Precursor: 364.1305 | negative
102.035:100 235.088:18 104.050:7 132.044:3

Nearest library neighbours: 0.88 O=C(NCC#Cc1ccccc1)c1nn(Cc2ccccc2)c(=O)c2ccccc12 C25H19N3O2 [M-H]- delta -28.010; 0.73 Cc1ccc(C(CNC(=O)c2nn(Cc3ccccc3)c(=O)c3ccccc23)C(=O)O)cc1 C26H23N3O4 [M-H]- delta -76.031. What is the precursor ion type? [M-H]-. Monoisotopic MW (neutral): 365.1376. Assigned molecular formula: C20H19N3O4. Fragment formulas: 235.088 C15H11N2O-. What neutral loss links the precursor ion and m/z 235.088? C5H7NO3. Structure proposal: CC(CNC(=O)c1nn(Cc2ccccc2)c(=O)c2ccccc12)C(=O)O. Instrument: Bruker timsTOF Pro 2. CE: 40 eV. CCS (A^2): 188.4.
